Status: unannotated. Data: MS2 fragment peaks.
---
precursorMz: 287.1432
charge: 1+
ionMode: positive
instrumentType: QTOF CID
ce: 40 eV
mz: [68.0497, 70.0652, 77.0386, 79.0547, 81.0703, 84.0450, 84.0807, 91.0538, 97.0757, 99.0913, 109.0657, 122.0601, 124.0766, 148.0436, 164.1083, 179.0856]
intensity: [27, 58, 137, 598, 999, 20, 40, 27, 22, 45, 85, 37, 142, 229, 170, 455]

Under [M+H]+, neutral M equals 287.1432 - 1.0073 = 286.1359 Da.
Of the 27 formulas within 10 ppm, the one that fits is C13H22N2O3S (+2.8 ppm, RDBE 4).
Fragment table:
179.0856 C6H15N2O2S+, loss of C7H8O
164.1083 C10H14NO+, loss of C3H9NO2S
148.0436 C5H10NO2S+, loss of C8H13NO
81.0703 C6H9+, loss of C7H14N2O3S
79.0547 C6H7+, loss of C7H16N2O3S
Proposed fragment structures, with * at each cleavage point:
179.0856 *N(C)C1CCN(S(C)(=O)=O)C1
148.0436 *C1CCN(S(C)(=O)=O)C1
81.0703 *C1CC1C1CC1
79.0547 *C1CC1C1CC1
The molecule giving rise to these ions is CN(C(=O)C1CC1C1CC1)C1CCN(S(C)(=O)=O)C1 (C13H22N2O3S).
